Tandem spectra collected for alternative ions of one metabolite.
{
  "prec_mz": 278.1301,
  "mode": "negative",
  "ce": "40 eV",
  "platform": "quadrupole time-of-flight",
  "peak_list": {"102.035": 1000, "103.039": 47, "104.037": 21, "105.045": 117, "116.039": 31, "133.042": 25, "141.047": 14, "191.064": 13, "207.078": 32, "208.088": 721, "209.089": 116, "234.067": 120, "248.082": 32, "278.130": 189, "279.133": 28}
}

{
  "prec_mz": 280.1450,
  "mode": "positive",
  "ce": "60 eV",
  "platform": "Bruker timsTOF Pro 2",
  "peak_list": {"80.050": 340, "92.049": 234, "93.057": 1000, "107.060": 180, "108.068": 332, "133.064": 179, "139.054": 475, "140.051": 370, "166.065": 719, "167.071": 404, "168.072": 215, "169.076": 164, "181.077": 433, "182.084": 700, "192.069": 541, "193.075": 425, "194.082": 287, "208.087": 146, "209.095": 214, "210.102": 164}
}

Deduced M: 279.1374 from 278.1301 as [M-H]-, 279.1377 from 280.1450 as [M+H]+.
FORMULA	C17H17N3O
FRAGMENTS	from the [M+H]+ precursor, 194.082 C13H10N2+, 193.075 C13H9N2+, 192.069 C13H8N2+, 93.057 C6H7N+, 92.049 C6H6N+
SMILES	c1cccc2c1cnn2-c1ccc(NC(=O)CCC)cc1
NAME	N-[4-(1H-indazol-1-yl)phenyl]butanamide
